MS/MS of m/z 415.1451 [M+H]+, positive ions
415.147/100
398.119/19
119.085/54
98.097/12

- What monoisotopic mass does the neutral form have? 414.1378
- Possible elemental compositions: C17H20F6N2O3 (0.0 ppm), C17H29ClF2N2OS2 (+0.1 ppm), C25H19FN2O3 (-0.4 ppm), C15H25F2N2O7P (+2.6 ppm), C15H25F6O4P (-4.0 ppm); 95 CHNOPSFCl formulas within 5 ppm
- Determine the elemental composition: C17H20F6N2O3
- Which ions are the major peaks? 398.119 C17H18F6NO3+; 98.097 C6H12N+
- Into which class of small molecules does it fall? Benzoic acids and derivatives
- SMILES: O=C(NCC1CCCCN1)c1cc(OCC(F)(F)F)ccc1OCC(F)(F)F
- State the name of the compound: flecainide
- Which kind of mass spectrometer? Orbitrap ID-X
- CE: 20% (normalized)
